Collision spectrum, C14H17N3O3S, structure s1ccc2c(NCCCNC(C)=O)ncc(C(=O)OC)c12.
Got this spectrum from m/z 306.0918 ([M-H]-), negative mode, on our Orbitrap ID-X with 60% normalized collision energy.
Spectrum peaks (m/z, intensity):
STRONG (>30%): 41.998 [CNO-] / 148.010 [C7H4N2S-] / 161.017 [C8H5N2S-] / 192.000 [C8H4N2O2S-] / 205.067 [C10H11N3S-] / 207.023 [C9H7N2O2S-]
MEDIUM (5-30%): 58.029 [C2H4NO-] / 264.080 [C12H14N3O2S-]
